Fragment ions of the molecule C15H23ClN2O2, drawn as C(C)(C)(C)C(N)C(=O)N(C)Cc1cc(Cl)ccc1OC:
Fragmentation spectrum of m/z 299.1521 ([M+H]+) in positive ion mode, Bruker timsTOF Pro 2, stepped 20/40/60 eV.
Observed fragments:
155.027, 100.0 C8H8ClO+
125.016, 62.7 C7H6Cl+
186.069, 51.6 C9H13ClNO+
86.097, 24.1 C5H12N+
89.039, 8.5 C7H5+
127.032, 6.6 C7H8Cl+
299.152, 5.5 C15H24ClN2O2+
240.116, 5.3 C13H19ClNO+
99.000, 5.2 C5H4Cl+
91.055, 3.3 C7H7+
CCS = 170.6
